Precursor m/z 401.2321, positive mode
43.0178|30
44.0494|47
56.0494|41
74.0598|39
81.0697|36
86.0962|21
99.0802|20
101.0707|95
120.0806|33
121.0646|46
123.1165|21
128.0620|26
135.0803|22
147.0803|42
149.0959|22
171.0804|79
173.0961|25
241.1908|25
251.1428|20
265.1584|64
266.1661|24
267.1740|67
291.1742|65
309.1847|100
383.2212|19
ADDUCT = [M+H]+
FORMULA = C24H32O5
FRAGMENTS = 309.1847 C21H25O2+, 291.1742 C21H23O+, 267.1740 C19H23O+, 265.1584 C19H21O+, 171.0804 C12H11O+, 147.0803 C10H11O+, 121.0646 C8H9O+, 81.0697 C6H9+
SMILES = CCC(=O)OC1(C(C)=O)CCC2C3CCC4=CC(=O)C=CC4(C)C3C(O)CC21C
NAME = deprodone propionate
INSTRUMENT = Orbitrap ID-X, MSn scans merged into one pseudo-MS2
COLLISION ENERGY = stepped or merged NCE 15/20/40/60
